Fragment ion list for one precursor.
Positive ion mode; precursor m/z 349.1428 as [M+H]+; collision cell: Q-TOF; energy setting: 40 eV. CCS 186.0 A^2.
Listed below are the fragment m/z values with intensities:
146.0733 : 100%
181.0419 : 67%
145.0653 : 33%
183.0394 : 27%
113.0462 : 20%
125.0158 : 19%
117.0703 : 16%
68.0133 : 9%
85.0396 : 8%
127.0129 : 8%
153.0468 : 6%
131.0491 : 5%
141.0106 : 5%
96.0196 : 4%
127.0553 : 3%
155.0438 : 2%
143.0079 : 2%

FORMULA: C17H21ClN4O2
SMILES: CC(C)(C)n1cc(C(=O)NC2CCCOc3c(Cl)cccc32)nn1
